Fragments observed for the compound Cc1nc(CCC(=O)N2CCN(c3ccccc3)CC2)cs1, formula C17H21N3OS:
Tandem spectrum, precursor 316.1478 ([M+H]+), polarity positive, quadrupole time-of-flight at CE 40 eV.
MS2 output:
70.995 -> 39, 85.011 -> 76, 112.022 -> 592 <C5H6NS+>, 120.081 -> 42 <C8H10N+>, 126.038 -> 726 <C6H8NS+>, 154.033 -> 1000 <C7H8NOS+>, 163.123 -> 52 <C10H15N2+>
CCS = 180.1
